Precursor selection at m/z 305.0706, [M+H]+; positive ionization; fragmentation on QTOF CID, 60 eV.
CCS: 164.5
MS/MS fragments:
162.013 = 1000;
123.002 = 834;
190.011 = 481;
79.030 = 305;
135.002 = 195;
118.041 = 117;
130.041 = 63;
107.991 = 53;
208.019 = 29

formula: C13H12N4O3S
smiles: O=C(O)C1CCCN1C(=O)c1csc(-c2ncccn2)n1
name: 1-[2-(pyrimidin-2-yl)-1,3-thiazole-4-carbonyl]pyrrolidine-2-carboxylic acid
